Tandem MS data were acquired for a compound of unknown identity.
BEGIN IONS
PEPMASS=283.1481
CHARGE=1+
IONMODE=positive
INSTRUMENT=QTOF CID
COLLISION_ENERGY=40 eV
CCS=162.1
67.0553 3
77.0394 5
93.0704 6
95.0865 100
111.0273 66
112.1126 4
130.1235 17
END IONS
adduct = [M+H]+
neutral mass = 282.1402
precursor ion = C14H23N2O2S+
formula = C14H22N2O2S
groups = alcohol; urea; thiophene
smiles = O=C(NCCc1cccs1)NC1CCCCC1CO
name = 1-[2-(hydroxymethyl)cyclohexyl]-3-[2-(thiophen-2-yl)ethyl]urea
